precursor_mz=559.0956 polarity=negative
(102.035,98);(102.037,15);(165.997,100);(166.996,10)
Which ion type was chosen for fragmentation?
[2M-H]-
Q: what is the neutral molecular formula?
C12H12N2O4S
Major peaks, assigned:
165.997 C7H4NO2S-; 102.035 C7H4N-
Substructure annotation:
carboxylic acid; nitrile; sulfonamide; benzene ring; pyrrolidine
Structural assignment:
N#Cc1cccc(S(=O)(=O)N2CCCC2C(=O)O)c1
Name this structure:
1-(3-cyanobenzenesulfonyl)pyrrolidine-2-carboxylic acid
MS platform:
Bruker timsTOF Pro 2
Energy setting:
60 eV
CCS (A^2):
218.3
